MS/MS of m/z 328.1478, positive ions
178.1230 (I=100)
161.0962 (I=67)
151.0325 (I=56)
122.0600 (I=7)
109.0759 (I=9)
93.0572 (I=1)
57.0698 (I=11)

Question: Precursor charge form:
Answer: [M+H]+
Question: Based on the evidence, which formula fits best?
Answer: C18H21N3OS
Question: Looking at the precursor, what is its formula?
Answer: C18H22N3OS+
Question: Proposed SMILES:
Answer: CC(C)(C)c1ccc(C(=O)NC(=S)Nc2ccc(N)cc2)cc1
Question: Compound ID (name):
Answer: Tenovin-3
Question: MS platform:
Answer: Orbitrap ID-X
Question: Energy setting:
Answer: 30% (normalized)
